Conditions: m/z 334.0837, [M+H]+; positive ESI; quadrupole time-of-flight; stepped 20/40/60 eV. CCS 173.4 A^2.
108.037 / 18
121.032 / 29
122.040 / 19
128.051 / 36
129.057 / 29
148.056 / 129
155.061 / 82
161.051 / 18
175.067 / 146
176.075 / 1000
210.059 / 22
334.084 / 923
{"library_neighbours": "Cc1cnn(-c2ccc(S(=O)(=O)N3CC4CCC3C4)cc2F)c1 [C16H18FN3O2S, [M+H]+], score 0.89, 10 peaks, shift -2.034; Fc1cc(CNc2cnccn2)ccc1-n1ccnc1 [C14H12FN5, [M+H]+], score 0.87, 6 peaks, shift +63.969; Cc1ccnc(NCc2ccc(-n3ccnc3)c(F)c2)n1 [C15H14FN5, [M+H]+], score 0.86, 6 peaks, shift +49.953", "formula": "C13H14F3N3O2S", "smiles": "Cc1cnn(-c2ccc(S(=O)(=O)N(C)CC(F)F)cc2F)c1"}
